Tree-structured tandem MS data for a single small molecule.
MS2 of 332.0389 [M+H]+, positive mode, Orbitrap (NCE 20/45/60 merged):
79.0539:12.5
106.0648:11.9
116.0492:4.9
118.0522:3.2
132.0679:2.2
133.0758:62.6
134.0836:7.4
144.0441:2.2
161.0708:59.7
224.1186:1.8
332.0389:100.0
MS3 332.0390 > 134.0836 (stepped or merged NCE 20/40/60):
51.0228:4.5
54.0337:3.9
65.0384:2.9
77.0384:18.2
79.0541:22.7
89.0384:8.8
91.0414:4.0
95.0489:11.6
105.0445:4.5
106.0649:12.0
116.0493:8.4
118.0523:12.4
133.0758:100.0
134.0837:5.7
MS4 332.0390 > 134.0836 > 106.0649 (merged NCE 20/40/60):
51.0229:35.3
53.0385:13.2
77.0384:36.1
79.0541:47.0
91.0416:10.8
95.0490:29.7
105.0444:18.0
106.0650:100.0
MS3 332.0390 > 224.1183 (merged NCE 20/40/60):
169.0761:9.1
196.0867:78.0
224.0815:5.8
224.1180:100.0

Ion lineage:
C15H15BrN3O+ -(C7H5BrNO)-> C8H10N2+ -(CH2N)-> C7H8N+
C15H15BrN3O+ -(CHBrO)-> C14H14N3+
formula: C15H14BrN3O
smiles: O=C(Nc1ccccc1Br)c1ncnc2c1CCCC2
name: N-(2-Bromophenyl)-5,6,7,8-tetrahydroquinazoline-4-carboxamide
